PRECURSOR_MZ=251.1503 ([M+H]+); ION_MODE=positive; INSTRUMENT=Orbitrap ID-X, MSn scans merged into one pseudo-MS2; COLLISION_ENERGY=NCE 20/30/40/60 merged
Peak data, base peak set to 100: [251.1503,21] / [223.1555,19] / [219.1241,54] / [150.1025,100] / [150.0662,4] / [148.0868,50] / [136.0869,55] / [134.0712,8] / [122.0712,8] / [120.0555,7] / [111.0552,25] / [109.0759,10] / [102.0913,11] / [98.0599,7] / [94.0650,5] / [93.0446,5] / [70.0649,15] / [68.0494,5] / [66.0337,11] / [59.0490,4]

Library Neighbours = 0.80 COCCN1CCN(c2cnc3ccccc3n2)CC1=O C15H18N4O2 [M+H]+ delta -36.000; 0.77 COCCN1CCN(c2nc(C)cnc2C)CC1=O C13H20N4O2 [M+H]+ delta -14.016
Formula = C12H18N4O2
Fragments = 223.1555 C11H19N4O+; 219.1241 C11H15N4O+; 150.1025 C8H12N3+; 148.0868 C8H10N3+; 136.0869 C7H10N3+; 111.0552 C5H7N2O+; 102.0913 C5H12NO+; 70.0649 C4H8N+
Smiles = COCCN1CCN(c2nccc(C)n2)CC1=O
